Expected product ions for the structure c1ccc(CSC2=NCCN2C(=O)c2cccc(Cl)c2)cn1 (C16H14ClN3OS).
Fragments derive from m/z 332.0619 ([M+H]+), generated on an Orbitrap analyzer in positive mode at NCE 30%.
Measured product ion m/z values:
strong (>30%): 124.0214 138.9944 193.0668 209.0478
medium (5-30%): 71.0602 160.0869 182.0368 230.0369 314.0514 332.0619
weak (<5%): 151.0323 161.0948
